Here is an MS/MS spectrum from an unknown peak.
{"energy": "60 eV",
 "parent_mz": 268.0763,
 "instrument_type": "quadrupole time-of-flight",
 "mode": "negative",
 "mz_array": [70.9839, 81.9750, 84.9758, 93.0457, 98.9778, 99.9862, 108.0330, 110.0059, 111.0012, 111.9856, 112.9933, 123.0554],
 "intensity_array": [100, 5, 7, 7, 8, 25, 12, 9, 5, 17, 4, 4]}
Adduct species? [M-H]-. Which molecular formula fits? C11H15N3O3S. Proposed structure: CC(C)N1CCN(C(=O)c2csc(=O)[nH]2)CC1=O.
